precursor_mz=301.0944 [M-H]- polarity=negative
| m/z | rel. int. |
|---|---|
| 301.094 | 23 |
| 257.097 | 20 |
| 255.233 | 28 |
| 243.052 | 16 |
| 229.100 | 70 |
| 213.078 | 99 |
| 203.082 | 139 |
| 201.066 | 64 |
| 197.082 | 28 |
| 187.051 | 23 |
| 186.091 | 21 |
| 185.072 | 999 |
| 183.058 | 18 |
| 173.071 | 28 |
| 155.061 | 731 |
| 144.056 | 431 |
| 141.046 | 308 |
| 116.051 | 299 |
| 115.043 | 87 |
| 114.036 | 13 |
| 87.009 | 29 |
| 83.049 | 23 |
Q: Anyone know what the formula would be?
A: C14H14N4O4
Q: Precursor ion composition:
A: C14H13N4O4-
Q: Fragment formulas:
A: 213.078 C11H9N4O-; 144.056 C8H6N3-; 116.051 C8H6N-
Q: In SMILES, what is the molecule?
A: O=C(c1cccc(-n2ccnn2)c1)N1CCOC(C(=O)O)C1
Q: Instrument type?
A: Bruker timsTOF Pro 2
Q: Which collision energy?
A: 40 eV
Q: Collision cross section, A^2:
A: 165.8
